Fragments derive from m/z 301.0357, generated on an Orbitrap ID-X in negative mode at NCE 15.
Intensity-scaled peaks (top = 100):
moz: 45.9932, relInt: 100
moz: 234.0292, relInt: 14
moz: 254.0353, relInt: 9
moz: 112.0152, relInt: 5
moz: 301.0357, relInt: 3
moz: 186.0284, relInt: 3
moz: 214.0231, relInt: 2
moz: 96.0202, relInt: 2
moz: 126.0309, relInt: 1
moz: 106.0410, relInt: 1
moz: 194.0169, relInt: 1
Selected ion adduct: [M-H]-. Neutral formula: C8H7F5N4O3. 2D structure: O=C(Cn1ccnc1[N+](=O)[O-])NCC(F)(F)C(F)(F)F. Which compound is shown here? EF-5.
